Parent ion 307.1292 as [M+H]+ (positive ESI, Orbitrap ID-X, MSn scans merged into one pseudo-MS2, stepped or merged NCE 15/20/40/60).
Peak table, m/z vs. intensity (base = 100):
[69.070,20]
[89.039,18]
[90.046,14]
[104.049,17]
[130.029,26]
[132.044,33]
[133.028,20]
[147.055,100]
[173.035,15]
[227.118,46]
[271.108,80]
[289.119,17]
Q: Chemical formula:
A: C15H18N2O5
Q: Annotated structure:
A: O=C(O)CCCCCC(=O)NN=Cc1ccccc1C(=O)O
Q: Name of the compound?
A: IDE1
